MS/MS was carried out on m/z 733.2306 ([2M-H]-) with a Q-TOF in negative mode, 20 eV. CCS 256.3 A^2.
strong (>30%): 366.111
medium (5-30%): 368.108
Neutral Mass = 367.1187
Formula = C18H22ClNO5
Rdbe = 8
